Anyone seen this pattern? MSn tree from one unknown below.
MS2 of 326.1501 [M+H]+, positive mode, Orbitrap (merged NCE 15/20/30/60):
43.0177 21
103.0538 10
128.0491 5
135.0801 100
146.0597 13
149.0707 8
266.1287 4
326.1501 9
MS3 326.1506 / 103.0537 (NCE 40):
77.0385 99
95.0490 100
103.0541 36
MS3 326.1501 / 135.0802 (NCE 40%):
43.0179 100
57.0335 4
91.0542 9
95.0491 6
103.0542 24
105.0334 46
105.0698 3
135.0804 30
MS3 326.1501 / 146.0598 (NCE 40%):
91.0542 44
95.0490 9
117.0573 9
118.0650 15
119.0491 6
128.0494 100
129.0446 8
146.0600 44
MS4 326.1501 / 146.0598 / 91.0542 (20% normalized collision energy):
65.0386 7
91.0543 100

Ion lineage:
C18H20N3O3+, minus C10H13N3O3 gives C8H7+
C18H20N3O3+, minus C9H9N3O2 gives C9H11O+
Elemental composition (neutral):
C18H19N3O3
Structure, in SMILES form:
COC(C)(c1ccccc1)c1nc(-c2ccc(C)n(C)c2=O)no1
